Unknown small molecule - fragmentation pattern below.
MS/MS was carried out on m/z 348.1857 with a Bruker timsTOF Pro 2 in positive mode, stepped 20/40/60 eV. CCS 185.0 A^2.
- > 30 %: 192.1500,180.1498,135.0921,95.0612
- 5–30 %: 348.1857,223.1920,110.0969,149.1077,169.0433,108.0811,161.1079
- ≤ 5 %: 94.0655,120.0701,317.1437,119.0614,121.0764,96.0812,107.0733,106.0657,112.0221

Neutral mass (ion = [M+H]+): 348.1857 - 1.0073 = 347.1784 Da.
Taking C17H25N5OS from the 36 candidates at 10 ppm (+1.3 ppm error, RDBE 8).
Main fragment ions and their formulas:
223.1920 C12H23N4+, loss of C5H3NOS
192.1500 C11H18N3+, loss of C6H8N2OS
180.1498 C10H18N3+, loss of C7H8N2OS
135.0921 C8H11N2+, loss of C9H15N3OS
95.0612 C5H7N2+, loss of C12H19N3OS
Here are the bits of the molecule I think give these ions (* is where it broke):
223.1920 *N(C)CC1CCCN(C)C1c1cnn(C)c1
192.1500 *CC1CCCN(C)C1c1cnn(C)c1
180.1498 *C1CCCN(C)C1c1cnn(C)c1
95.0612 *C(*)c1cnn(C)c1
All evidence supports C17H25N5OS with the connectivity CN(CC1CCCN(C)C1c1cnn(C)c1)C(=O)Nc1ccsc1.
